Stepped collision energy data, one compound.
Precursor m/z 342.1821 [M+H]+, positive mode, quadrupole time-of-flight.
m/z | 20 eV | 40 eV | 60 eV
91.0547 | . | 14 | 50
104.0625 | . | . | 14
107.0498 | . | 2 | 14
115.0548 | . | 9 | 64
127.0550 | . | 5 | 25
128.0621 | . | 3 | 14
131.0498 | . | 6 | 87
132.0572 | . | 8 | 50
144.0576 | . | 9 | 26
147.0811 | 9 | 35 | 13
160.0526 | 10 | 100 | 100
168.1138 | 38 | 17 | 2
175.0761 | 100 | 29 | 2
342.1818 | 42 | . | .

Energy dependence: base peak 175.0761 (C11H11O2+) at low CE -> 160.0526 (C8H6N3O+) at high CE.
Base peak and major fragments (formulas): 175.0761 C11H11O2+; 168.1138 C8H14N3O+; 160.0526 C8H6N3O+; 147.0811 C10H11O+; 144.0576 C8H6N3+; 132.0572 C7H6N3+; 131.0498 C9H7O+; 128.0621 C10H8+
What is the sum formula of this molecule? C19H23N3O3
Identify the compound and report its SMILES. COc1ccccc1C1CC1C(=O)N1CCCC(c2nc(C)no2)C1
